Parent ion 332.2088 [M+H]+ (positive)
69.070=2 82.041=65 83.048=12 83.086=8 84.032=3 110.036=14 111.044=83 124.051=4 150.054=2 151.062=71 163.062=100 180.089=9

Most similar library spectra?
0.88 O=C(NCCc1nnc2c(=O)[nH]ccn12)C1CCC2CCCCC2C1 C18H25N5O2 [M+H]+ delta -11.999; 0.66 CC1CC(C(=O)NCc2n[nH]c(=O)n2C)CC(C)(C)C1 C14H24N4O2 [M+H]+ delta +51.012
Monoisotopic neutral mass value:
331.2008
Formula:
C17H25N5O2
Which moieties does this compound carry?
amide
Proposed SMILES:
CC(C)C1CCC(C(=O)NCCc2nnc3c(=O)[nH]ccn23)CC1
Which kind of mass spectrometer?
Bruker timsTOF Pro 2
Collision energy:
60 eV
Collision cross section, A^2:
190.6
